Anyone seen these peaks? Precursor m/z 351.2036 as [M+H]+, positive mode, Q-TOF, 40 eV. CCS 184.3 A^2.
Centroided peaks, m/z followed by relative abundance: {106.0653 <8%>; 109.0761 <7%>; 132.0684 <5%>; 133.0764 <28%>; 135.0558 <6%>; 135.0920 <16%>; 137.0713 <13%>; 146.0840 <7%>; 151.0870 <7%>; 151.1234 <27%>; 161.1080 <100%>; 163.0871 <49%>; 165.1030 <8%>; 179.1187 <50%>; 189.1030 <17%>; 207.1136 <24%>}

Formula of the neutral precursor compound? C17H26N4O4
Which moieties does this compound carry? amide; morpholine; pyrazole
Deduced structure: CCn1cc(C(=O)N2CCOC(C(=O)NC)C2)c(C2CCOCC2)n1
